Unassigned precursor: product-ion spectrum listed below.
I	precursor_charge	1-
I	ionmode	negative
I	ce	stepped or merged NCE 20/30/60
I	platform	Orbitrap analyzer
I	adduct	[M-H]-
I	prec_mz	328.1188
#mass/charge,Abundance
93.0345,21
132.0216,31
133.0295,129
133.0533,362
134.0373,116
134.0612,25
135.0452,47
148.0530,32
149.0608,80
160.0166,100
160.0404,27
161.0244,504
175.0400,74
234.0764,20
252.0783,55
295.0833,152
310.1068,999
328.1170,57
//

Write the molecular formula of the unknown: C18H19NO5. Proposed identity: N-trans-Feruloyloctopamine. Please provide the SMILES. COc1cc(C=CC(=O)NCC(O)c2ccc(O)cc2)ccc1O.
